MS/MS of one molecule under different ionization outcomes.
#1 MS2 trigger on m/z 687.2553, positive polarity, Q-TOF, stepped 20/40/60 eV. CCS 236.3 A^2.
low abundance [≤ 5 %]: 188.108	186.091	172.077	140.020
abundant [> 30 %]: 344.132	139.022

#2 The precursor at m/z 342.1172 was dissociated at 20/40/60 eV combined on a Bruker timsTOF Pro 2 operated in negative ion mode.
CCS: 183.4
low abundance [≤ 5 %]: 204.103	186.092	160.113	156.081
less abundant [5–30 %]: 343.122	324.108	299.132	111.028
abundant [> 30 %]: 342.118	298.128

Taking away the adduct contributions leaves 343.1240 from 687.2553 as [2M+H]+; 343.1245 from 342.1172 as [M-H]-.
- Neutral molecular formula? C19H21NO3S
- What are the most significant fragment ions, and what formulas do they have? from the [M-H]- precursor, 324.108 C19H18NO2S-; 298.128 C18H20NOS-; 160.113 C11H14N-; 111.028 C6H7S-
- Write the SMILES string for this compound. Cc1cc(C(=O)N2CC(CCC(=O)O)Cc3ccccc32)c(C)s1
